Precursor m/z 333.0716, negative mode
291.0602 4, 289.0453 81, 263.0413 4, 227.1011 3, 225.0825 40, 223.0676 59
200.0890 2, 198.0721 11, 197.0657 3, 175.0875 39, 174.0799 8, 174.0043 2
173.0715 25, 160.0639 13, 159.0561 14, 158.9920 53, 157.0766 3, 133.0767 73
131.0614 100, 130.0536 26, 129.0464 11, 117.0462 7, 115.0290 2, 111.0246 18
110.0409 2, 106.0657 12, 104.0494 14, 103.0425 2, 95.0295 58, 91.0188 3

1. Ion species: [M-H]-
2. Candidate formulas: C16H15FN2O3S (+0.4 ppm), C13H19ClF4OS (+2.2 ppm), C11H18N4O4S2 (+5.8 ppm), C10H20ClFN2O5S (+7.0 ppm); 97 CHNOPSFCl formulas within 10 ppm
3. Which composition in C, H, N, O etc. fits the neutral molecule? C16H15FN2O3S
4. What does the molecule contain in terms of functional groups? amide; aniline nitrogen; sulfonamide; benzene ring; aryl fluoride
5. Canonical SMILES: CC(=O)N1Cc2ccc(NS(=O)(=O)c3ccc(F)cc3)cc2C1
6. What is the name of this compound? N-(2-acetyl-2,3-dihydro-1H-isoindol-5-yl)-4-fluorobenzene-1-sulfonamide
7. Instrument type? Bruker timsTOF Pro 2
8. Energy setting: 60 eV
9. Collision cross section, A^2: 188.8
